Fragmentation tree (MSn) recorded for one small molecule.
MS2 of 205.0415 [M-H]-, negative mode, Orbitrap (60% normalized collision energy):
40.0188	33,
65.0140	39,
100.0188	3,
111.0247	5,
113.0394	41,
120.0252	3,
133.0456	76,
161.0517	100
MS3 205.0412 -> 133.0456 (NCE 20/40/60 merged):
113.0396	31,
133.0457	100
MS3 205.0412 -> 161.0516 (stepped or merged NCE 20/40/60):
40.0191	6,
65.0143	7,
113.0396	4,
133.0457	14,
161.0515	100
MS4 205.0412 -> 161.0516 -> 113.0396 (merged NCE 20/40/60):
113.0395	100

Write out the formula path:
C10H6FN2O2- -(CO2)-> C9H6FN2- -(FHN2)-> C9H5-
Empirical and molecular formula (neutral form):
C10H7FN2O2
Output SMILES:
O=C(O)c1cn[nH]c1-c1ccc(F)cc1
